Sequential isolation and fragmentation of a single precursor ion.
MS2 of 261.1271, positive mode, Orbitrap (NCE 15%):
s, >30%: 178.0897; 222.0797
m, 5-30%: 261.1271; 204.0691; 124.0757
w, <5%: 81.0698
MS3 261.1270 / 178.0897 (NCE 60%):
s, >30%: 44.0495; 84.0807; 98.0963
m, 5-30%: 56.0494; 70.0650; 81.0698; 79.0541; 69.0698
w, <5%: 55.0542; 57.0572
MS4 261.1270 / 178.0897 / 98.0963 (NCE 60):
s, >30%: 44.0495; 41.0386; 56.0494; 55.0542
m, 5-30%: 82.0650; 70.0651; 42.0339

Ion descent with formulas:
C11H21N2O3S+, minus C4H5NO gives C7H16NO2S+, minus CH4O2S gives C6H12N+
1. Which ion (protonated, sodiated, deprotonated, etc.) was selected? [M+H]+
2. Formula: C11H20N2O3S
3. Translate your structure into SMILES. CS(=O)(=O)CC1CCCN(C(=O)NC2CC2)C1
